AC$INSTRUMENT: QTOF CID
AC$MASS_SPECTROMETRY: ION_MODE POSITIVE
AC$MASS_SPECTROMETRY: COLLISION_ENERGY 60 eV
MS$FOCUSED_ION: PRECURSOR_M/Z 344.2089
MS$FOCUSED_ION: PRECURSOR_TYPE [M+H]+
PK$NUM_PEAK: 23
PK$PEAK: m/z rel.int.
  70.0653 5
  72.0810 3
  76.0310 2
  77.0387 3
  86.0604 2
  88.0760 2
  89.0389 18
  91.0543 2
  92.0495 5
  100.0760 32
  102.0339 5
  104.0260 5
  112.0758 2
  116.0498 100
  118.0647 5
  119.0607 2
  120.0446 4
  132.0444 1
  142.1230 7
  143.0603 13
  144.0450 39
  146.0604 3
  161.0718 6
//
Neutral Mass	343.2008
Candidate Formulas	C13H28F3N5S (-0.4 ppm), C18H25N5O2 (+2.3 ppm), C15H29ClF3N3 (+4.1 ppm), C10H29N7O4S (+4.2 ppm); 28 CHNOPSFCl formulas within 10 ppm
Formula	C18H25N5O2
Fragments	142.1230 C8H16NO+; 118.0647 C8H8N+; 116.0498 C8H6N+; 102.0339 C7H4N+; 100.0760 C5H10NO+; 92.0495 C6H6N+; 89.0389 C7H5+; 70.0653 C4H8N+
Groups	amide, tertiary amine, benzene ring, morpholine
Smiles	CC(C)C(CNC(=O)c1ccccc1-n1ccnn1)N1CCOCC1
